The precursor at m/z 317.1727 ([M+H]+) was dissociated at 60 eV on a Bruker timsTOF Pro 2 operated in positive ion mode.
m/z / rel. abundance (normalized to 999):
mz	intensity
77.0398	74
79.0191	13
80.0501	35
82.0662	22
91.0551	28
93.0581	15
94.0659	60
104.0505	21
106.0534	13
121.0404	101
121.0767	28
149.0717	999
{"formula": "C15H20N6O2", "name": "1-(4,5,6,7-tetrahydro-2H-indazole-3-carbonyl)-3-[(1H-1,2,3-triazol-1-yl)methyl]pyrrolidin-3-ol", "smiles": "O=C(c1[nH]nc2c1CCCC2)N1CCC(O)(Cn2ccnn2)C1"}
